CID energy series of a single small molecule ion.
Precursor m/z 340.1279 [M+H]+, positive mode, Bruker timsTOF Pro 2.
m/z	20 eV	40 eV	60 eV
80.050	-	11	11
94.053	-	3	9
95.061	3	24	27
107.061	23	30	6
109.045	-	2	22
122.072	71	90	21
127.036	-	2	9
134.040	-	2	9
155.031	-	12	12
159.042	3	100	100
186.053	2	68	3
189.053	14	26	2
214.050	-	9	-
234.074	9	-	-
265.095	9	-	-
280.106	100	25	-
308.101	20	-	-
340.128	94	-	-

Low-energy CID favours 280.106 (C14H13F3N3+), whereas high-energy CID favours 159.042 (C8H6F3+).
Peak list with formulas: 308.101 C15H13F3N3O+, 280.106 C14H13F3N3+, 189.053 C9H8F3O+, 186.053 C9H7F3N+, 159.042 C8H6F3+, 155.031 C8H5F2O+, 122.072 C6H8N3+, 109.045 C7H6F+
Which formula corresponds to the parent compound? C16H16F3N3O2
Best-matching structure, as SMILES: COC(C(=O)N1CCc2nc[nH]c2C1)c1ccccc1C(F)(F)F
